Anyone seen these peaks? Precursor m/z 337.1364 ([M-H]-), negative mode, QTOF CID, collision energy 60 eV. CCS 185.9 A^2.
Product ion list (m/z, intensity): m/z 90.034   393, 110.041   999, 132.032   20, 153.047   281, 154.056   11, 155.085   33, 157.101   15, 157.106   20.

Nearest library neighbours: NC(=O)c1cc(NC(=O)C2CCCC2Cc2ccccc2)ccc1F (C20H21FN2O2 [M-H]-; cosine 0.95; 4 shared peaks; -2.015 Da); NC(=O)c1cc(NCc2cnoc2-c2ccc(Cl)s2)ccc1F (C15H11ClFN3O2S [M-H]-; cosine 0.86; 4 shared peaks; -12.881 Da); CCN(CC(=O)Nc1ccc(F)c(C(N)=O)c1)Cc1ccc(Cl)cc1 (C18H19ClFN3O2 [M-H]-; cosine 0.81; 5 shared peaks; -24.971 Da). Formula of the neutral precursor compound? C20H19FN2O2. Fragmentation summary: 153.047 C7H6FN2O-; 110.041 C6H5FN-; 90.034 C6H4N-. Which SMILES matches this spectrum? NC(=O)c1cc(NC(=O)C2CC23CCCc2ccccc23)ccc1F.
